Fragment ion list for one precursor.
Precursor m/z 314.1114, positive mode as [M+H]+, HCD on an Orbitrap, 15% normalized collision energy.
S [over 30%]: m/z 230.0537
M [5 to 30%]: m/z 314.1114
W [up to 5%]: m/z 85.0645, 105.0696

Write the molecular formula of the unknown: C14H14F3N3O2
Groups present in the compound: amide, benzene ring, trifluoromethyl
Inferred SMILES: CCCCC(=O)Nc1nnc(-c2ccc(C(F)(F)F)cc2)o1
